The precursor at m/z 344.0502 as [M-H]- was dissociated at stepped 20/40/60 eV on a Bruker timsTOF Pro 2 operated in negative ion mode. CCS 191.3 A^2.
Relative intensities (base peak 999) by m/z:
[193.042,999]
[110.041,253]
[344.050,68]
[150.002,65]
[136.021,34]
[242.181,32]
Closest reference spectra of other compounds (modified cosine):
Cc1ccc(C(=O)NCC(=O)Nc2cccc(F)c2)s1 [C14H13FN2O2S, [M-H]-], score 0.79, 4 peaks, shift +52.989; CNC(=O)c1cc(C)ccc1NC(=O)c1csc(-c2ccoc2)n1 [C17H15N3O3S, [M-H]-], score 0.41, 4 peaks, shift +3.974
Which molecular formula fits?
C16H12FN3O3S
Report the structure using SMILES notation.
c1ccc(-c2ncc(C(=O)NCC(=O)Nc3ccc(F)cc3)s2)o1
